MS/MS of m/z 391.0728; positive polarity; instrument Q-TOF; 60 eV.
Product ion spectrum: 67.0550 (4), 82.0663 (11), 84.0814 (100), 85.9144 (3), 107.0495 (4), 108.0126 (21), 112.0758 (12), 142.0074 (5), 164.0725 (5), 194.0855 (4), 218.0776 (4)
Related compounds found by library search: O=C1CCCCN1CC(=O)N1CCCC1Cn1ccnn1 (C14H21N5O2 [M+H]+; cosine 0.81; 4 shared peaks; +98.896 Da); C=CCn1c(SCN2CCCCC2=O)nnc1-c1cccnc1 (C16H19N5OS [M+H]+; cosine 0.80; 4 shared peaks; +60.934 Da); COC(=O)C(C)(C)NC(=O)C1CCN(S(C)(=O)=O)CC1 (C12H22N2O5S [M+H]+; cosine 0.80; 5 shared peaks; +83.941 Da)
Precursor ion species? [M+H]+
What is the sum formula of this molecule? C15H19ClN2O6S
Which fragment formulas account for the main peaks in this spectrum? 164.0725 C6H14NO2S+; 112.0758 C6H10NO+; 108.0126 C2H6NO2S+; 107.0495 C7H7O+; 84.0814 C5H10N+; 82.0663 C5H8N+; 67.0550 C5H7+
SMILES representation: CS(=O)(=O)N1CCC(C(=O)Nc2ccc(OCC(=O)O)c(Cl)c2)CC1
Library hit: 2-[2-chloro-4-(1-methanesulfonylpiperidine-4-amido)phenoxy]acetic acid
